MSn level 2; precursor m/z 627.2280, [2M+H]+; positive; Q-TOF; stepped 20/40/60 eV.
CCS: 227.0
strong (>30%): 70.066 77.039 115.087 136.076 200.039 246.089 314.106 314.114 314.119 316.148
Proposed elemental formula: C13H19N3O4S. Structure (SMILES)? O=C1CCC(NS(=O)(=O)N2CCCC2c2ccco2)CN1.
